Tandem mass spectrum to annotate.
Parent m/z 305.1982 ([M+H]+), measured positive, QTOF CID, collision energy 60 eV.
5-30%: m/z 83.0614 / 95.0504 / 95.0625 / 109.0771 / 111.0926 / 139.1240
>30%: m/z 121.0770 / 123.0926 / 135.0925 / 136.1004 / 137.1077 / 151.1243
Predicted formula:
C16H24N4O2
Structure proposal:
CCc1nn(C)c(CC)c1CNC(=O)NCc1ccoc1C
Record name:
3-[(3,5-diethyl-1-methyl-1H-pyrazol-4-yl)methyl]-1-[(2-methylfuran-3-yl)methyl]urea
